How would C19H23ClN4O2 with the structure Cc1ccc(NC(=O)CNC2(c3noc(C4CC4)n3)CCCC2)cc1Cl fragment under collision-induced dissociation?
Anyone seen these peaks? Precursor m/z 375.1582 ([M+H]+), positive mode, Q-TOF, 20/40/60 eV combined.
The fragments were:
Intense [30-100%]: 265.111 / 96.081 | Moderate [5-30%]: 142.042 / 67.055 / 177.103 / 199.064 | Faint [0-5%]: 109.076 / 375.158 / 206.129 / 107.073
